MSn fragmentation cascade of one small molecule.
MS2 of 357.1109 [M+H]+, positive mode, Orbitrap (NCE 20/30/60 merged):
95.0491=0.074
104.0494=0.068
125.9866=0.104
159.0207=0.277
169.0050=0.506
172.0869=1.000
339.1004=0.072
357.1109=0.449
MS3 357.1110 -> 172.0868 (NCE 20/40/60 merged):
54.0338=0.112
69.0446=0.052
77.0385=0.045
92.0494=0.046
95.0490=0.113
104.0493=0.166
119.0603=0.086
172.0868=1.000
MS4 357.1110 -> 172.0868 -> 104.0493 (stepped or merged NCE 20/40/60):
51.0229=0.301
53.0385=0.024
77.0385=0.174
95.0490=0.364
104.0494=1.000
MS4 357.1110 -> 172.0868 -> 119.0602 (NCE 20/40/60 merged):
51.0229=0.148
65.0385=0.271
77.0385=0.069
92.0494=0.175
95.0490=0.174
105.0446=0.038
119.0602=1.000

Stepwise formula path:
C18H18ClN4O2+ -(C8H8ClNO2)-> C10H10N3+ -(C3H4N2)-> C7H6N+
C18H18ClN4O2+ -(C8H8ClNO2)-> C10H10N3+ -(C3H3N)-> C7H7N2+
formula	C18H17ClN4O2
smiles	COc1cc(Cl)cc(C(=O)NCCc2nc(-c3ccccc3)n[nH]2)c1
